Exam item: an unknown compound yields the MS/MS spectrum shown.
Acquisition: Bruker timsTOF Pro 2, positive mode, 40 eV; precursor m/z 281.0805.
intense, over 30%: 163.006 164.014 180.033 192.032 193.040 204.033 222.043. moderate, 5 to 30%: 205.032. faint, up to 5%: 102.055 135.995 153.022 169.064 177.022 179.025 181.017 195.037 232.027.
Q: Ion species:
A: [M+H]+
Q: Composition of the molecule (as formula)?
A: C12H13ClN4O2
Q: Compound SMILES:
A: CNC(=O)C(O)CNc1ccc2cc(Cl)cnc2n1
